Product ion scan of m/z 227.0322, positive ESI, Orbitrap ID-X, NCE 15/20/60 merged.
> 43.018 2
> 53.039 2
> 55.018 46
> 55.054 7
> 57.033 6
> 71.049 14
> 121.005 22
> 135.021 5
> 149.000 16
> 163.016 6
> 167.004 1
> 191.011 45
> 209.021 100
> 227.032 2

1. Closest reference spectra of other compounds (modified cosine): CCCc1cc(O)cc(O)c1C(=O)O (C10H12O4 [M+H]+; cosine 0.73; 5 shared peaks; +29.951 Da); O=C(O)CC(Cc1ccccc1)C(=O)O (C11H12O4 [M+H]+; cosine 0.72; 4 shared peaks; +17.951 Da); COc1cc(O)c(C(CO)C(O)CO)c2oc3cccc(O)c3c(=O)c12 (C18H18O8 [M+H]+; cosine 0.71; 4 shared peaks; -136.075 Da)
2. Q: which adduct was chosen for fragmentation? [M+H]+
3. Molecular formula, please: C6H11O7P
4. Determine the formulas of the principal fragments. 209.021 C6H10O6P+; 191.011 C6H8O5P+; 149.000 C4H6O4P+; 121.005 C3H6O3P+; 55.018 C3H3O+
5. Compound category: Dicarboxylic acids and derivatives
6. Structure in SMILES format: O=C(O)CCC(CP(=O)(O)O)C(=O)O
